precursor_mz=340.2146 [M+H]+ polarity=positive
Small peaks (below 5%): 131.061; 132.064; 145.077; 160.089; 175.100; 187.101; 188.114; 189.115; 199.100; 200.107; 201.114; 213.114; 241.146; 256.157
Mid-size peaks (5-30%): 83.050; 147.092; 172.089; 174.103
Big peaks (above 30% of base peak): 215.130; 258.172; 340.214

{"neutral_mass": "339.2059", "candidate_formulas": "C19H25N5O (+4.2 ppm), C15H31ClFN3O2 (-4.6 ppm), C18H29NO5 (+8.1 ppm); 21 CHNOPSFCl formulas within 10 ppm", "formula": "C19H25N5O", "smiles": "Cc1cc(C)n(-c2ccc(N3CCN(C(=O)C4CC4C)CC3)nc2)n1", "name": "1-[5-(3,5-dimethyl-1H-pyrazol-1-yl)pyridin-2-yl]-4-(2-methylcyclopropanecarbonyl)piperazine", "instrument": "Bruker timsTOF Pro 2", "collision_energy": "stepped 20/40/60 eV"}
